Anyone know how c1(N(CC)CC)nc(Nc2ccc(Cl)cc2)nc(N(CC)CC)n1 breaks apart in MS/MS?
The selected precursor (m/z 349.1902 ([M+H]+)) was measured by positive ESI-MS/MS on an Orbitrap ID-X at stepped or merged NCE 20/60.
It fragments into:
349.1901   100%
321.1590   6%
293.1278   6%
251.1058   3%
223.0746   10%
206.0481   12%
195.0433   2%
178.0168   19%
153.0214   5%
141.1136   2%
124.0869   11%
99.0916   23%
96.0556   7%
74.0963   6%
72.0807   6%
71.0603   14%
68.0243   6%
43.0291   7%
